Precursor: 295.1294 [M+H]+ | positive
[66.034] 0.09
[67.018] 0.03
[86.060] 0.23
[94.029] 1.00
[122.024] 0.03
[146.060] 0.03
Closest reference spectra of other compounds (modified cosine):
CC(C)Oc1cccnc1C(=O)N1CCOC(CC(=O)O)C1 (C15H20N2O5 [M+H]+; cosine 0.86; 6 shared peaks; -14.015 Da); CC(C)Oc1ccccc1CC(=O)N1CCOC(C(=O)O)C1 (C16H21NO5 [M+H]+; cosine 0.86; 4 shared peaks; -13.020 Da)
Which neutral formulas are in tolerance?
C13H24FO2PS (+0.9 ppm), C14H18N2O5 (+1.9 ppm), C15H14N6O (-2.7 ppm), C9H19ClN6O3 (+4.8 ppm); 30 CHNOPSFCl formulas within 10 ppm
Elemental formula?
C14H18N2O5
Give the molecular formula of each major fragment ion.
94.029 C5H4NO+, 86.060 C4H8NO+, 66.034 C4H4N+
RDBE:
7
Which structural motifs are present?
carboxylic acid; amide; pyridine; morpholine
Best-matching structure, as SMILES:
CC(C)Oc1cccnc1C(=O)N1CCOC(C(=O)O)C1
MS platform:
Bruker timsTOF Pro 2
Collision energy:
60 eV
CCS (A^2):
162.8
